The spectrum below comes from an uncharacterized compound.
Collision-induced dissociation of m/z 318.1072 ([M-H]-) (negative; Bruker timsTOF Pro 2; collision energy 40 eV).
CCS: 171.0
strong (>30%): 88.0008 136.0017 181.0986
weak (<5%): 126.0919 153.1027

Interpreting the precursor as [M-H]- gives M = 318.1072 + 1.0073, i.e. 319.1145 Da.
Elemental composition C13H16F3N3O3 (+0.3 ppm, RDBE 6), picked from 47 formulas within 10 ppm.
Given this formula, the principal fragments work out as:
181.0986 C9H13N2O2-, loss of C4H2F3NO
153.1027 C8H13N2O-, loss of C5H2F3NO2
136.0017 C4HF3NO-, loss of C9H14N2O2
88.0008 C3F2N-, loss of C10H15FN2O3
The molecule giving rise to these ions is O=C(CNC(=O)c1ncoc1C(F)(F)F)NC1CCCCC1 (C13H16F3N3O3).
